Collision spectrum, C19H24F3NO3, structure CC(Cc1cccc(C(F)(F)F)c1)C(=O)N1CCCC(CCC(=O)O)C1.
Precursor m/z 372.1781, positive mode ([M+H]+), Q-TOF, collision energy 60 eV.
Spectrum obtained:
# m/z, интенсивность, отнесение
159.042, 100, C8H6F3+
96.081, 54, C6H10N+
140.107, 18, C8H14NO+
109.045, 9, C7H6F+
